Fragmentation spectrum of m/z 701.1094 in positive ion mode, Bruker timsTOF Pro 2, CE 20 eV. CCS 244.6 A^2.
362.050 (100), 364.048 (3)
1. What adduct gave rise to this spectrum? [2M+Na]+
2. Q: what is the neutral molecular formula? C15H17NO4S2
3. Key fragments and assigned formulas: 362.050 C15H17NNaO4S2+
